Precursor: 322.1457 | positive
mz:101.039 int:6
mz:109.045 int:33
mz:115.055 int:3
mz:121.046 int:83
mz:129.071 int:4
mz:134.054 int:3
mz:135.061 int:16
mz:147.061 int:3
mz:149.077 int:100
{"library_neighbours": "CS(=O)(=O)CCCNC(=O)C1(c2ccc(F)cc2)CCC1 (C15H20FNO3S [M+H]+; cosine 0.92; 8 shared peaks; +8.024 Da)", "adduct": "[M+H]+", "formula": "C17H20FNO4", "fragments": "149.077 C10H10F+, 135.061 C9H8F+, 121.046 C8H6F+, 109.045 C7H6F+, 101.039 C8H5+", "smiles": "O=C(O)CC1CN(C(=O)C2(c3ccc(F)cc3)CCC2)CCO1", "instrument": "Bruker timsTOF Pro 2", "collision_energy": "40 eV", "ccs": "168.8"}
